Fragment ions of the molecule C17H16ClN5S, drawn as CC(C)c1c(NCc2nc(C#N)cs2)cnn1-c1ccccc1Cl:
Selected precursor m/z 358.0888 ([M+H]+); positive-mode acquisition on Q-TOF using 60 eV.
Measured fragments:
# m/z,Relative
75.023,0.081
94.066,0.186
109.077,0.176
111.000,0.717
130.066,0.089
138.011,1.000
144.079,0.115
152.026,0.089
158.086,0.107
169.078,0.081
183.089,0.168
184.089,0.126
185.095,0.097
193.053,0.075
198.103,0.087
220.064,0.074
